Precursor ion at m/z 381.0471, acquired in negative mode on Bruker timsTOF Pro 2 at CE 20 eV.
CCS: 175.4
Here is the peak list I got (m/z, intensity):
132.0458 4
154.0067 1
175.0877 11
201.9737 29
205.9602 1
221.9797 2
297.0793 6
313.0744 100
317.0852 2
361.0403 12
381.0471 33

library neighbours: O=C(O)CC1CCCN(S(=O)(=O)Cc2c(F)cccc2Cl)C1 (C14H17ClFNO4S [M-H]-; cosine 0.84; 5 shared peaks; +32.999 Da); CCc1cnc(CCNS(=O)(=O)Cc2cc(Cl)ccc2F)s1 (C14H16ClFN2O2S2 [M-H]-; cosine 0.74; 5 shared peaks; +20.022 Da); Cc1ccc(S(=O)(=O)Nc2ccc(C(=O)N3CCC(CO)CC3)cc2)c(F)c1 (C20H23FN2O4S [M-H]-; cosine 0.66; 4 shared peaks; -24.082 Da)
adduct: [M-H]-
formula: C17H16ClFN2O3S
fragments: 361.0403 C17H14ClN2O3S-; 201.9737 C7H5ClNO2S-; 175.0877 C10H11N2O-; 132.0458 C8H6NO-
neutral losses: FH (hydrogen fluoride) to 361.0403
groups: lactam, sulfonamide, benzene ring, aryl fluoride, aryl chloride
smiles: O=C1Cc2ccccc2N1CCNS(=O)(=O)Cc1cc(Cl)ccc1F
